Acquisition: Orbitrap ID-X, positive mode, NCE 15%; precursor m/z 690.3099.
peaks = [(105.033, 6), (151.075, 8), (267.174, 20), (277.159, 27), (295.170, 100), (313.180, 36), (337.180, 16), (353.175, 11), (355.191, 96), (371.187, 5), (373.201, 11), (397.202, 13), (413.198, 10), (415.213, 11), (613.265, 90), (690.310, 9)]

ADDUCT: [M+NH4]+
NEUTRAL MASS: 672.2782
FORMULA: C35H44O13
PRECURSOR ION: C35H48NO13+
FRAGMENTS: 613.265 C33H41O11+; 415.213 C24H31O6+; 413.198 C24H29O6+; 397.202 C24H29O5+; 151.075 C9H11O2+; 105.033 C7H5O+
RDBE: 14
CLASS: Prenol lipids / Diterpenoids
NP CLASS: Terpenoids / Diterpenoids / Segetane diterpenoids
GROUPS: ester, ketone, alcohol, benzene ring
SMILES: CC(=O)OC1C2(O)CC(C)C(OC(=O)c3ccccc3)C2C(OC(=O)CO)C2(OC(C)=O)CC3C(=O)C(C)(C)CC3C1(C)C2OC(C)=O
REPORTED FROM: Euphorbia paralias
